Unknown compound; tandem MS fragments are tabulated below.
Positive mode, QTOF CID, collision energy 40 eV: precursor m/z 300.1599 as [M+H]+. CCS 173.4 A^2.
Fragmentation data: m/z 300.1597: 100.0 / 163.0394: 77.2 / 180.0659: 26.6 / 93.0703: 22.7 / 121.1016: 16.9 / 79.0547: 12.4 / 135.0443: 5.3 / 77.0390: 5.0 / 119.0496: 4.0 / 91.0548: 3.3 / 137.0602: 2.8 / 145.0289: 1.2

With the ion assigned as [M+H]+, the free molecule has mass 300.1599 - 1.0073 = 299.1526.
Got 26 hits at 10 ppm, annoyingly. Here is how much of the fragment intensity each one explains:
C11H21N7OS -0.7 ppm, 97%
C18H21NO3 +1.6 ppm, 100%
C13H22ClN5O +4.5 ppm, 100%
C12H22N5O2P +5.1 ppm, 99%
Fragment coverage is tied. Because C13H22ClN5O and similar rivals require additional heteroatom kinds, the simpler C18H21NO3 is chosen (+1.6 ppm; RDBE 9).
Explaining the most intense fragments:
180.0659 C9H10NO3+, loss of C9H12
163.0394 C9H7O3+, loss of C9H15N
135.0443 C8H7O2+, loss of C10H15NO
121.1016 C9H13+, loss of C9H9NO3
93.0703 C7H9+, loss of C11H13NO3
79.0547 C6H7+, loss of C12H15NO3
77.0390 C6H5+, loss of C12H17NO3; phenyl
Structure: Cc1ccc(C(=O)N2C3CC4CC(C3)CC2C4)cc1C(=O)O (C18H21NO3).
